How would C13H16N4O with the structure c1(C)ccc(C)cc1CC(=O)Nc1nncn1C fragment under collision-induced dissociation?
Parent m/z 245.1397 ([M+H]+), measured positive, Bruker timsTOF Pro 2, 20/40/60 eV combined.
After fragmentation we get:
<mzs>99.0672 119.0864 245.1403 91.0550 117.0702 77.0393 104.0628 103.0552</mzs>
<intensities>100 33 12 12 3 3 2 2</intensities>
<ion>"C3H7N4+" "C9H11+" "C13H17N4O+" "C7H7+" "C9H9+" "C6H5+" "C8H8+" "C8H7+"</ion>
CCS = 154.5
